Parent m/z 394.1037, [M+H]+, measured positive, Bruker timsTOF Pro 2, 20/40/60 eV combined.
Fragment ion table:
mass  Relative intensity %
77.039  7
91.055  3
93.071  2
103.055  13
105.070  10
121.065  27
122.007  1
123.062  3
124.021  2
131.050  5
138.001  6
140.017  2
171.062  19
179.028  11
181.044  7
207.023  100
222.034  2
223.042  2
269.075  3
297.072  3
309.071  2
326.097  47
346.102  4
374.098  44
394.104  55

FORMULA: C18H17F2N3O3S
GROUPS: amide, benzene ring, thiophene, pyrimidine
SMILES: Cc1c(C(=O)NCCc2ccc(OC(F)F)cc2)sc2ncn(C)c(=O)c12
